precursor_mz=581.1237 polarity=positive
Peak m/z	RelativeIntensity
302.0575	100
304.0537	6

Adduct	[2M+Na]+
Formula	C12H13N3O3S
Precursor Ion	C24H26N6NaO6S2+
Instrument	Bruker timsTOF Pro 2
Collision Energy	stepped 20/40/60 eV
Ccs	229.4
